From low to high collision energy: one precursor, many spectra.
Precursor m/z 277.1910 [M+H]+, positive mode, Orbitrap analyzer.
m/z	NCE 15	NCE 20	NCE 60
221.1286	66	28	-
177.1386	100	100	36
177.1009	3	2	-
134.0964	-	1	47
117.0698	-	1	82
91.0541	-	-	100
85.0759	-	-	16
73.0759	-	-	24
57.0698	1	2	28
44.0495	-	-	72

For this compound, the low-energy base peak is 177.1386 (C11H17N2+) and the high-energy base peak is 91.0541 (C7H7+).
fragments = 221.1286 C12H17N2O2+, 177.1386 C11H17N2+, 134.0964 C9H12N+, 117.0698 C9H9+, 91.0541 C7H7+, 85.0759 C4H9N2+, 73.0759 C3H9N2+, 57.0698 C4H9+
formula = C16H24N2O2
smiles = C1NCCN(C(=O)OC(C)(C)C)C1Cc1ccccc1
name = (S)-1-Boc-2-benzylpiperazine
